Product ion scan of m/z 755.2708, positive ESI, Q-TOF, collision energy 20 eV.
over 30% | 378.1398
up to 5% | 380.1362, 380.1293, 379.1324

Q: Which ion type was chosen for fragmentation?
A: [2M+H]+
Q: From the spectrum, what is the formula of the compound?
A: C17H20FN5O2S
